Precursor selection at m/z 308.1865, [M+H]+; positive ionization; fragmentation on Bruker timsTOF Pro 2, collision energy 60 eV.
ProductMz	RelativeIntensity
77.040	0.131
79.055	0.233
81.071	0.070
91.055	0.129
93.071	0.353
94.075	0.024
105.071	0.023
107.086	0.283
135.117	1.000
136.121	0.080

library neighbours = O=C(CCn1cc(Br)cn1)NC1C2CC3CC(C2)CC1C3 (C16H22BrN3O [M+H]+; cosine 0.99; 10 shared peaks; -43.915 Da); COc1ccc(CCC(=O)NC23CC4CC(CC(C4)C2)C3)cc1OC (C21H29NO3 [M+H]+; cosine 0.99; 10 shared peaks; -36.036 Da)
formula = C17H25NO4
precursor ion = C17H26NO4+
smiles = O=C(O)C1(O)CCN(C(=O)C23CC4CC(CC(C4)C2)C3)CC1
name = 1-(adamantane-1-carbonyl)-4-hydroxypiperidine-4-carboxylic acid
